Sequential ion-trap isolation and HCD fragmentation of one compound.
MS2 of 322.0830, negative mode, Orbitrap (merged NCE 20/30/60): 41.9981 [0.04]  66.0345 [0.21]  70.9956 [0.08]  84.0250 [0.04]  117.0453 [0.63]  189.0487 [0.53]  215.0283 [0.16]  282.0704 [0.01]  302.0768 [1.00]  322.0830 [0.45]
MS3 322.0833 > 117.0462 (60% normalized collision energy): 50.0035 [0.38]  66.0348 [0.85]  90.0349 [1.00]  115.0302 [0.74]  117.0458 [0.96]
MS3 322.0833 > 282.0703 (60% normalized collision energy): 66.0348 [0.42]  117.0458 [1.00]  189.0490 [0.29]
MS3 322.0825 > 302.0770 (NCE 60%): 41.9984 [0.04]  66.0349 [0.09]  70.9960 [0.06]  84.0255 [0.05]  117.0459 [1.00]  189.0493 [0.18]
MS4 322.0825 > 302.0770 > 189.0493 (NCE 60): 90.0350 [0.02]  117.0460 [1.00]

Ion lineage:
C15H14F2N3OS- -(C8H9F2NOS)-> C7H5N2-
C15H14F2N3OS- -(F2H2)-> C15H12N3OS-
C15H14F2N3OS- -(FH)-> C15H13FN3OS- -(C5H4FNO)-> C10H9N2S-
Adduct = [M-H]-
Formula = C15H15F2N3OS
Smiles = Cc1csc(-c2ccc(NC(=O)N3CCC(F)(F)C3)cc2)n1
